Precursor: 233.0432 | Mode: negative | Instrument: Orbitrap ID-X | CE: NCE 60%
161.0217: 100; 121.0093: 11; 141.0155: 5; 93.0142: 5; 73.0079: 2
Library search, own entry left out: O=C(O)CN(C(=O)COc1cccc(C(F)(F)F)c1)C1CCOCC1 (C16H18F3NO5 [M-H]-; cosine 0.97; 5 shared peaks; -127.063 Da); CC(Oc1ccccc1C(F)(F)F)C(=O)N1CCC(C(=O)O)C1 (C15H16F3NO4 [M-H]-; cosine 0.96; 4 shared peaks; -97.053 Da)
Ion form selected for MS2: [M-H]-
Formula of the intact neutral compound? C10H9F3O3
For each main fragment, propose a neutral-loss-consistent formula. 161.0217 C7H4F3O-, 141.0155 C7H3F2O-, 121.0093 C7H2FO-
Substructures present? carboxylic acid; benzene ring; trifluoromethyl
Structure, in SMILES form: CC(Oc1ccccc1C(F)(F)F)C(=O)O
